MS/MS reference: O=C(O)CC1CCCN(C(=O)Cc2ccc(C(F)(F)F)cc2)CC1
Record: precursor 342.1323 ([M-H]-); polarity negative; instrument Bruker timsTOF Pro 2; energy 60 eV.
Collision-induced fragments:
185.023 -> I=999
156.103 -> I=740
165.016 -> I=519
145.010 -> I=419
137.021 -> I=267
157.028 -> I=163
117.015 -> I=117
97.008 -> I=45
Collision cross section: 179.8
